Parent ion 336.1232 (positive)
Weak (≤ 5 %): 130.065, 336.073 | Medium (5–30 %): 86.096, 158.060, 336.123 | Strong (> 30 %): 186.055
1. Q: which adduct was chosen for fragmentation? [M+H]+
2. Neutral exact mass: 335.1158
3. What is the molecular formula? C20H17NO4
4. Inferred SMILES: Cc1ccc(C(=O)COC(=O)c2cc(=O)[nH]c3ccc(C)cc23)cc1
5. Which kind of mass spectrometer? Orbitrap ID-X
6. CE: 30% (normalized)
